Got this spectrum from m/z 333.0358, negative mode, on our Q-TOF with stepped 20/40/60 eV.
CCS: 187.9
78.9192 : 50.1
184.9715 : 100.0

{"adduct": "[M-H]-", "formula": "C14H15BrN4O", "precursor_ion": "C14H14BrN4O-", "diagnostic_ions": "78.9192 = bromide", "smiles": "Cc1cncc(CNC(=O)Nc2ccc(Br)c(C)n2)c1"}
